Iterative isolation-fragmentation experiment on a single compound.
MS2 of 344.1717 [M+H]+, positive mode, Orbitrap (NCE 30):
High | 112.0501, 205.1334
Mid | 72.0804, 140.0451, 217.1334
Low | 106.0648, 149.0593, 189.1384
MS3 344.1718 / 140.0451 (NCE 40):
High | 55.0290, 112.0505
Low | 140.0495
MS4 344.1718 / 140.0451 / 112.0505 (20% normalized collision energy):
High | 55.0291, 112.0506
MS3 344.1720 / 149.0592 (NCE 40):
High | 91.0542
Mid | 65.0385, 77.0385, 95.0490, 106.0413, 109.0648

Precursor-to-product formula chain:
C17H22N5O3+, minus C12H16N2O gives C5H6N3O2+, minus CO gives C4H6N3O+
1. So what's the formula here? C17H21N5O3
2. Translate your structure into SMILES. CCN(C(=O)Cn1ncn(C)c1=O)C1CCN(c2ccccc2)C1=O
